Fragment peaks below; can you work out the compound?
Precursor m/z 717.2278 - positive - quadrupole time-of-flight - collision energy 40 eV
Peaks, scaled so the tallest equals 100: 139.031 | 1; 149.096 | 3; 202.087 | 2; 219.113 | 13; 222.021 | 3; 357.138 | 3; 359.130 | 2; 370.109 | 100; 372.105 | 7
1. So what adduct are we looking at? [2M+Na]+
2. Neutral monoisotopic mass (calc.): 347.1191
3. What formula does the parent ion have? C36H42N2NaO8S2+
4. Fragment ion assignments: 370.109 C18H21NNaO4S+
5. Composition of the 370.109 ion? C18H21NNaO4S+
6. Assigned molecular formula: C18H21NO4S
7. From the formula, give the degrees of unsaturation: 9
8. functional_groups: amide, sulfone, benzene ring
9. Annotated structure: CCOc1ccc(C(C)NC(=O)c2ccccc2S(C)(=O)=O)cc1
10. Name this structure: N-[1-(4-ethoxyphenyl)ethyl]-2-methanesulfonylbenzamide
